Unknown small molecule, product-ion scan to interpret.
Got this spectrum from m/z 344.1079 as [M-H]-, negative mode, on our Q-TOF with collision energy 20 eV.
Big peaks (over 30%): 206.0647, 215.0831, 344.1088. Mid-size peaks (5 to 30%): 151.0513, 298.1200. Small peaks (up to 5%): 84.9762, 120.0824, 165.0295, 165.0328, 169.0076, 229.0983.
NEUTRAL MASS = 345.1147
PRECURSOR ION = C17H18N3O3S-
FRAGMENTS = 298.1200 C16H16N3O3-; 215.0831 C12H11N2O2-; 206.0647 C11H12NOS-
FORMULA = C17H19N3O3S
RDBE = 10
SMILES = Cc1cc(C(=O)N2CSCC2C(=O)Nc2cccc(C)c2C)on1
